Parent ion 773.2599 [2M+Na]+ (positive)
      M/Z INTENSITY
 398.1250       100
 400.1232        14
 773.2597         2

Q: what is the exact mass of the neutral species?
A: 375.1350
Q: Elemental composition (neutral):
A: C19H22ClN3O3
Q: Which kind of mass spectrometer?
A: Bruker timsTOF Pro 2
Q: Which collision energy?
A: 20/40/60 eV combined
Q: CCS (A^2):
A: 262.9
